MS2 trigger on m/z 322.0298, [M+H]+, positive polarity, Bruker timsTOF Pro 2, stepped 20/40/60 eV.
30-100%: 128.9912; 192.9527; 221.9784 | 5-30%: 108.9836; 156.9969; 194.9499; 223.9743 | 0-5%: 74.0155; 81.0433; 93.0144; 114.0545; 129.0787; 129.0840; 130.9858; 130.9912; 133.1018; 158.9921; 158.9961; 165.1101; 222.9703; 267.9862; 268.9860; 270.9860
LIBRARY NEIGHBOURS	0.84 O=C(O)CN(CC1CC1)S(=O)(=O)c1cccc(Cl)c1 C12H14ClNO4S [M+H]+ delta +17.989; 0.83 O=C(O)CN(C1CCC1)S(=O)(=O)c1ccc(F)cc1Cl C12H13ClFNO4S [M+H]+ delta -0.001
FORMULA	C12H13ClFNO4S
FRAGMENTS	221.9784 C7H6ClFNO2S+, 192.9527 C6H3ClFO2S+, 128.9912 C6H3ClF+, 108.9836 C6H2Cl+, 93.0144 C6H2F+, 74.0155 C6H2+
GROUPS	carboxylic acid, sulfonamide, benzene ring, aryl fluoride, aryl chloride
SMILES	O=C(O)CN(CC1CC1)S(=O)(=O)c1cccc(Cl)c1F
